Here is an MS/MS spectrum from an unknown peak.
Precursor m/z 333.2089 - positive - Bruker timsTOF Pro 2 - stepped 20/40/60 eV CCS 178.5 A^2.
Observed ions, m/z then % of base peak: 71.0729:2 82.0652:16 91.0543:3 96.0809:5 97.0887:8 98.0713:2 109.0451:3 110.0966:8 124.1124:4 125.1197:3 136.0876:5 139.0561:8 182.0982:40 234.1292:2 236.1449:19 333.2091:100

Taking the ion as [M+H]+, the neutral mass is 333.2089 - 1.0073 = 332.2016 Da.
23 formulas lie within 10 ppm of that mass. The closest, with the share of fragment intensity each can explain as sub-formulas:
C18H25FN4O +1.2 ppm, 90%
C15H26F2N4O2 -2.3 ppm, 73%
C16H30FN2O2P -3.8 ppm, 78%
C15H29FN4OS -9.0 ppm, 73%
Most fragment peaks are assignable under C18H25FN4O, so it is kept (+1.2 ppm, RDBE 8).
Here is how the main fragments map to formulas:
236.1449 C14H19FNO+, loss of C4H7N3
182.0982 C10H13FNO+, loss of C8H13N3
139.0561 C8H8FO+, loss of C10H18N4
124.1124 C8H14N+, loss of C10H12FN3O
110.0966 C7H12N+, loss of C11H14FN3O
97.0887 C6H11N+, loss of C12H15FN3O
96.0809 C6H10N+, loss of C12H16FN3O
82.0652 C5H8N+, loss of C13H18FN3O
Substructures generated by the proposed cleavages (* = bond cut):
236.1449 *CC1CCCN(CCOc2ccccc2F)C1
139.0561 *CCOc1ccccc1F
124.1124 *CCN1CCCC(C*)C1
82.0652 *C1CCCN(*)C1
Verdict: C(C1CCCN(CCOc2ccccc2F)C1)n1nc(C)nc1C (formula C18H25FN4O).
